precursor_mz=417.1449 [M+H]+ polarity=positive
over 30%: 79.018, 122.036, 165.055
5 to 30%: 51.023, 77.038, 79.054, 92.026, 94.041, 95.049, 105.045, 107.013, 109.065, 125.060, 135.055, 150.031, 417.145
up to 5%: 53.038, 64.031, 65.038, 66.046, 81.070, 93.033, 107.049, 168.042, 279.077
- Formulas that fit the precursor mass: C15H22F2N8S2 (-0.2 ppm), C24H20N2O5 (+1.0 ppm), C10H26ClN10O2PS (-2.6 ppm), C14H27ClFN4O5P (-3.7 ppm); 96 CHNOPSFCl formulas within 5 ppm
- Neutral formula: C24H20N2O5
- Major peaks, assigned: 165.055 C9H9O3+, 125.060 C7H9O2+, 122.036 C7H6O2+, 109.065 C7H9O+, 95.049 C6H7O+, 94.041 C6H6O+, 92.026 C6H4O+, 77.038 C6H5+
- Any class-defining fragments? 77.038 = phenyl
- Which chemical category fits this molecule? Organic oxygen compounds / Organooxygen compounds
- Canonical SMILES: c1cc2c(C)c(C(=O)c3cc(OC)ccc3OC)oc2cc1NC(=O)c1ccccn1
- Instrument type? Orbitrap ID-X, MSn scans merged into one pseudo-MS2
- Energy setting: stepped or merged NCE 20/30/40/60
